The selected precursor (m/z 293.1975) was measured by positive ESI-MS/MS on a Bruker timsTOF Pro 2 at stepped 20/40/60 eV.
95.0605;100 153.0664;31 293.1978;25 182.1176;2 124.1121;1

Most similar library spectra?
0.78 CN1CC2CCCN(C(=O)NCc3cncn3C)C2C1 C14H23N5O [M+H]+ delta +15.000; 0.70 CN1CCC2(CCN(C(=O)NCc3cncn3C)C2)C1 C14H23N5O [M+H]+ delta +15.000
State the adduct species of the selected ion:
[M+H]+
Molecular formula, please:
C15H24N4O2
Give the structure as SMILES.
O(CC(=O)NC1CCC2(CC1)CC2N)Cc1nccn1C
Substance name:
N-{1-aminospiro[2.5]octan-6-yl}-2-[(1-methyl-1H-imidazol-2-yl)methoxy]acetamide
